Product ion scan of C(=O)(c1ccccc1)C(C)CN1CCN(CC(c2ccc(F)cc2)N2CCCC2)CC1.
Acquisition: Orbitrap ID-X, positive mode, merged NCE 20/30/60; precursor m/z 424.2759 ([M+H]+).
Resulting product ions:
strong (>30%): 219.129 353.203
medium (5-30%): 70.065 97.076 105.034 123.061 192.118
weak (<5%): 56.049 82.065 103.054 178.103 221.145 424.276
